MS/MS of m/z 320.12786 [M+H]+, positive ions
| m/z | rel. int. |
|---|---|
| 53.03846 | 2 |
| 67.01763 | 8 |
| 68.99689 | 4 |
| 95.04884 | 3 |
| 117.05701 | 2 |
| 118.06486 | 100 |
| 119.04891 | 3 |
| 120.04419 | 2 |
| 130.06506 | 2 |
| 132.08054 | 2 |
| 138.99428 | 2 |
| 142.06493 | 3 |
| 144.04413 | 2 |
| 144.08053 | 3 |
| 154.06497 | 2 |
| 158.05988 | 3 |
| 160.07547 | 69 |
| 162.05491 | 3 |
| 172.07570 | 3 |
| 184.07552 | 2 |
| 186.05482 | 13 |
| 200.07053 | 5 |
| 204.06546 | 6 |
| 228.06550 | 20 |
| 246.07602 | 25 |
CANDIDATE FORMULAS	C18H19F2NS (-0.1 ppm), C20H17NO3 (-0.8 ppm), C7H20Cl2FN9 (+1.0 ppm), C11H19FN5O3P (-1.2 ppm); 25 CHNOPSFCl formulas within 5 ppm
FORMULA	C20H17NO3
FRAGMENTS	228.06550 C13H10NO3+; 200.07053 C12H10NO2+; 186.05482 C11H8NO2+; 172.07570 C11H10NO+; 160.07547 C10H10NO+; 158.05988 C10H8NO+
SMILES	CC(=O)c1c(O)cc(=O)n(-c2ccccc2)c1-c1ccc(C)cc1
INSTRUMENT	Orbitrap ID-X
COLLISION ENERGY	NCE 60%
